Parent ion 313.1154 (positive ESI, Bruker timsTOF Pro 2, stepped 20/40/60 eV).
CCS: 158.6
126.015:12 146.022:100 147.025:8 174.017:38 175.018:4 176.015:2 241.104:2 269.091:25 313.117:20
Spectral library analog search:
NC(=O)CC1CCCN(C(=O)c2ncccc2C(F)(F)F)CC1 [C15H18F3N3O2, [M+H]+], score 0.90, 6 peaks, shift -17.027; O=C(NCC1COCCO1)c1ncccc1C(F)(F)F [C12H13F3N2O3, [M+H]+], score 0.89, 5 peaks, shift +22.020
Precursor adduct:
[M+H-H2O]+
Best-fit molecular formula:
C15H17F3N2O3
Peak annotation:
269.091 C13H12F3N2O+; 174.017 C7H3F3NO+; 146.022 C6H3F3N+
Detected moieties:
carboxylic acid, amide, pyridine, piperidine, trifluoromethyl
Suggested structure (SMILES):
O=C(O)CCC1CCCN(C(=O)c2ncccc2C(F)(F)F)C1
